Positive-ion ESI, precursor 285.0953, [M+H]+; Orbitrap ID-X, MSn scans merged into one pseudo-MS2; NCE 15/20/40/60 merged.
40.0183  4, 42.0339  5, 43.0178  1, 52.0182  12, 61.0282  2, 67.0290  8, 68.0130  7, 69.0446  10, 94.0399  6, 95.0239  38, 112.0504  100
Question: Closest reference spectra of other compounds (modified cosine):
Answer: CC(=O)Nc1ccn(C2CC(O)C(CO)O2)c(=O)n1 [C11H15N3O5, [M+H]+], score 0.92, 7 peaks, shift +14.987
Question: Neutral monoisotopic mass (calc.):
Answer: 284.0869
Question: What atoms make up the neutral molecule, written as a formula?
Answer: C9H12N6O5
Question: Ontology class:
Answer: Organic oxygen compounds > Organooxygen compounds > Carbohydrates and carbohydrate conjugates
Question: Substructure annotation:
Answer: alcohol; pyrimidine
Question: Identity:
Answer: 4'-Azidocytidine
Question: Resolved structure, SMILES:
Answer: [N-]=[N+]=NC1(CO)OC(n2ccc(N)nc2=O)C(O)C1O
